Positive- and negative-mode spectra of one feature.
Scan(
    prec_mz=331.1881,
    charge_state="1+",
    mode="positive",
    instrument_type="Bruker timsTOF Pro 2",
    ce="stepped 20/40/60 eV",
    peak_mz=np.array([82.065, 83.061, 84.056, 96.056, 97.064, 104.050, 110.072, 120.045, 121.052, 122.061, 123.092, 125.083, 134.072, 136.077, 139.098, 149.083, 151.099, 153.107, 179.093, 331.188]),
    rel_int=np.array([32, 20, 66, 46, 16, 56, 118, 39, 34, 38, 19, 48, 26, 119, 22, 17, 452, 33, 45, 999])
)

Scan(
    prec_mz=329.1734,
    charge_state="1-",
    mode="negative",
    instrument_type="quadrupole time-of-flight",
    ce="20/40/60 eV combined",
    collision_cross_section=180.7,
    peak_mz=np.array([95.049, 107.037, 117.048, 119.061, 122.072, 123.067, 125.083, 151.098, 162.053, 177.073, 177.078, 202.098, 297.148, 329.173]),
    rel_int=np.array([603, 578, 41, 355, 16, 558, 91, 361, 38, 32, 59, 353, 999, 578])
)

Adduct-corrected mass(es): 330.1808 from 331.1881 as [M+H]+, 330.1807 from 329.1734 as [M-H]-.
1. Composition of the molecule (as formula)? C16H22N6O2
2. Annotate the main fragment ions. from the [M+H]+ precursor, 151.099 C7H11N4+; 136.077 C8H10NO+; 110.072 C5H8N3+; 104.050 C7H6N+; 84.056 C3H6N3+
3. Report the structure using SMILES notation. COc1ncccc1CCNC(=O)C1Cn2c(C)nnc2CN1C
